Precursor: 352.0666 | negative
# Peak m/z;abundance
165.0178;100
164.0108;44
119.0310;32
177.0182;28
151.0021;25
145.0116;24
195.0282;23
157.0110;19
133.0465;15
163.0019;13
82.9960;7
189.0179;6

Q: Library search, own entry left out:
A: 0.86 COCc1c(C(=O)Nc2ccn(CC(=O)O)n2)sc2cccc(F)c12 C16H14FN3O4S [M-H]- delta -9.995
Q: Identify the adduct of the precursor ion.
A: [M-H]-
Q: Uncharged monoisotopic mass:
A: 353.0733
Q: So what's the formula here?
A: C16H16FNO5S
Q: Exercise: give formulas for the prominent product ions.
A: 195.0282 C10H8FOS-; 177.0182 C10H6FS-; 165.0178 C9H6FS-; 163.0019 C9H4FS-; 157.0110 C10H5S-; 151.0021 C8H4FS-; 145.0116 C9H5S-
Q: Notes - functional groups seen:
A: carboxylic acid, amide, methoxy, benzene ring, morpholine, thiophene, aryl fluoride
Q: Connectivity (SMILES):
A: COCc1c(C(=O)N2CCOCC2C(=O)O)sc2cccc(F)c12
Q: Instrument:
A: Bruker timsTOF Pro 2
Q: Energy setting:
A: 60 eV
Q: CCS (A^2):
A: 179.1
